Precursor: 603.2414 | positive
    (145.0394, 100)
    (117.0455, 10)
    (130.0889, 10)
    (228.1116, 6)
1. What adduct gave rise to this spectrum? [2M+H]+
2. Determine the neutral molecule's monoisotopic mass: 301.1175
3. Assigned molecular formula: C14H15N5O3
4. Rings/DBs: 10
5. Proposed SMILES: O=C(O)C1CCCN(C(=O)c2ccc(-n3cnnn3)cc2)C1
6. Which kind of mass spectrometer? Bruker timsTOF Pro 2
7. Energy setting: 60 eV
8. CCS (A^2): 233.0
